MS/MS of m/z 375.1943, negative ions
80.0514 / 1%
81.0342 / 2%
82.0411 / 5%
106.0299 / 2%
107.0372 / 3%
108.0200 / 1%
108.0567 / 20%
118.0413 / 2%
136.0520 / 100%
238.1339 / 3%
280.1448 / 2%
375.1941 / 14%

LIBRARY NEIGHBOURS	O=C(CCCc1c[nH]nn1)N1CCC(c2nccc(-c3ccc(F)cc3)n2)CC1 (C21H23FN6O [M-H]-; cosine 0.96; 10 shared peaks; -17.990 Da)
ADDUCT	[M-H]-
FORMULA	C21H24N6O
SMILES	N1(C(=O)CCCc2c[nH]nn2)CCC(c2nccc(-c3ccccc3)n2)CC1
INSTRUMENT	Bruker timsTOF Pro 2
COLLISION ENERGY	40 eV
CCS	193.9
